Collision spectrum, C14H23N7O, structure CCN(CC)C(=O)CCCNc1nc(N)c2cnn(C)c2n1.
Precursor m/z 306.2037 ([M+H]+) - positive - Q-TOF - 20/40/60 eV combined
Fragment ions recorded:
strong [over 30%]	142.1240 [C8H16NO+],233.1156 [C10H13N6O+],306.2042 [C14H24N7O+]
medium [5 to 30%]	100.0766 [C5H10NO+]
weak [up to 5%]	72.0451 [C3H6NO+],148.0628 [C6H6N5+],165.0895 [C6H9N6+],177.0897 [C7H9N6+],188.0941 [C9H10N5+],215.1056 [C10H11N6+]
